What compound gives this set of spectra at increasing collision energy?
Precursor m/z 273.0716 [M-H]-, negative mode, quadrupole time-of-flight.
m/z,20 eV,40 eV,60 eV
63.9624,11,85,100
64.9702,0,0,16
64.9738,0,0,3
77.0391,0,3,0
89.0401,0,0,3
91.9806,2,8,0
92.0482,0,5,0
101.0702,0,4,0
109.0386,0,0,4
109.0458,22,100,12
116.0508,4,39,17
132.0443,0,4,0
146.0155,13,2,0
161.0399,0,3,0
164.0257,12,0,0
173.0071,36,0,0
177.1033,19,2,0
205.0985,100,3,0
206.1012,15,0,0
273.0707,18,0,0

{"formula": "C11H15FN2O3S", "smiles": "CCNC(=O)CNS(=O)(=O)Cc1ccccc1F"}
